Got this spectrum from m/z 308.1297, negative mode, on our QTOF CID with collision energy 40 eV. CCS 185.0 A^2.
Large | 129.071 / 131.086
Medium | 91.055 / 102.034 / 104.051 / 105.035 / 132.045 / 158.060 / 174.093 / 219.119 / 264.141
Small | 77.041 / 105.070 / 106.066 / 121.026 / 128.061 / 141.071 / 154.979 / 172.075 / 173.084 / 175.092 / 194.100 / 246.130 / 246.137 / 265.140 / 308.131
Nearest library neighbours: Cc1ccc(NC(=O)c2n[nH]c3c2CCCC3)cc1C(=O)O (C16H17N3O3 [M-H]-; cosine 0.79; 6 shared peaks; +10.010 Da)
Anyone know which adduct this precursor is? [M-H]-
Determine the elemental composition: C19H19NO3
Give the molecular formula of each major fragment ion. 174.093 C11H12NO-, 131.086 C10H11-, 129.071 C10H9-, 104.051 C7H6N-, 91.055 C7H7-
Translate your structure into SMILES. OC(=O)c1ccc(CNC(=O)C2(c3cccc(C)c3)CC2)cc1
